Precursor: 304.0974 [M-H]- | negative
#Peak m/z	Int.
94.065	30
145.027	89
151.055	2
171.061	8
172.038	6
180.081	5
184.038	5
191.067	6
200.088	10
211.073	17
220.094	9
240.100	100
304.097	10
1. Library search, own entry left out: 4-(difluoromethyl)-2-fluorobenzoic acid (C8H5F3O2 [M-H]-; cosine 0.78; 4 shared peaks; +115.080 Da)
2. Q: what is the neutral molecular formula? C14H15F4NO2
3. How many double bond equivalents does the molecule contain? 6
4. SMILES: O=C(O)C1(CF)CCN(Cc2cccc(C(F)(F)F)c2)C1
5. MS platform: Bruker timsTOF Pro 2
6. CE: 20/40/60 eV combined
7. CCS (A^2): 191.9
